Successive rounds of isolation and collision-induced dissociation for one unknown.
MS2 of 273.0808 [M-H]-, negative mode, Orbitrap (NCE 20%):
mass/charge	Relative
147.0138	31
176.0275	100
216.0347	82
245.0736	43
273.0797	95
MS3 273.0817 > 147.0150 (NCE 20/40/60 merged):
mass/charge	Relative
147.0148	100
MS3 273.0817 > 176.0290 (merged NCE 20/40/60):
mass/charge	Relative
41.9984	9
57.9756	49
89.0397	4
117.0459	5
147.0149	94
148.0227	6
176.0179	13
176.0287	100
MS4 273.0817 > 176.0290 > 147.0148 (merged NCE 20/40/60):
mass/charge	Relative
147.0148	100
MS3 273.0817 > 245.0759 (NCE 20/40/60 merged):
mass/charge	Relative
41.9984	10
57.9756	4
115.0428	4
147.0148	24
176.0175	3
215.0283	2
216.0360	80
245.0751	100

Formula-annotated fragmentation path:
C13H13N4OS- -(C5H7NO)-> C8H6N3S- -(HN2)-> C8H5NS-
C13H13N4OS- -(N2)-> C13H13N2OS-
Question: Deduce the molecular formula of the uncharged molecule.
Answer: C13H14N4OS
Question: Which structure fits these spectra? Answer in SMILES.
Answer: O=C(Nc1snnc1-c1ccccc1)C1CCCN1
